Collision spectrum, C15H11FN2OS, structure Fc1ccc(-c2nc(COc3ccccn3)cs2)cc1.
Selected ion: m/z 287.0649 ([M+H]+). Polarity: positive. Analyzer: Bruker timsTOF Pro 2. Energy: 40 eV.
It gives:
70.995 <85> 122.041 <42> 165.017 <13>
192.028 <100> 194.025 <7>
CCS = 159.1
